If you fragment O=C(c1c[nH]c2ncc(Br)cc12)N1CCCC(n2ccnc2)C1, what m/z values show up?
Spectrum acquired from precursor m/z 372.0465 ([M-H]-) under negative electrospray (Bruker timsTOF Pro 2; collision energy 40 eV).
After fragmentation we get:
{67.030, 9%} <C3H3N2->,{150.103, 25%} <C8H12N3->,{194.956, 8%} <C7H4BrN2->,{221.943, 7%},{249.960, 3%} <C9H5BrN3O->,{275.978, 8%} <C11H7BrN3O->,{304.010, 63%} <C13H11BrN3O->,{372.048, 100%} <C16H15BrN5O->
Ion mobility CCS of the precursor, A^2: 181.4
